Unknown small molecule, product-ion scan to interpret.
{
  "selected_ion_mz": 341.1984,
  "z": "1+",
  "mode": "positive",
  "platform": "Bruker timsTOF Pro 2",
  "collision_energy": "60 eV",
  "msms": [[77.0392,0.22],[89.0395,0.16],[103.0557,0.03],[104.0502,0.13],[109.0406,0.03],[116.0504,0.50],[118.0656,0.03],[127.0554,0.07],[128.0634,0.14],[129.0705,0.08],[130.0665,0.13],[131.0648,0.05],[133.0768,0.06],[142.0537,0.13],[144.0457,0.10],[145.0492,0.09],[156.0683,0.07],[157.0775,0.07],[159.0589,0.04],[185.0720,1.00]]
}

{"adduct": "[M+H]+", "diagnostic_ions": "77.0392 = phenyl", "formula": "C19H24N4O2", "rdbe": "10", "groups": "amide, benzene ring, piperidine, pyrazole", "smiles": "CC(=O)NCC1CCN(C(=O)c2cn(-c3ccccc3)nc2C)CC1"}
